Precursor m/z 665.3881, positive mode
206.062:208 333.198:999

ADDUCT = [2M+H]+
FORMULA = C19H25FN2O2
INSTRUMENT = Bruker timsTOF Pro 2
COLLISION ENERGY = 20/40/60 eV combined
CCS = 245.4
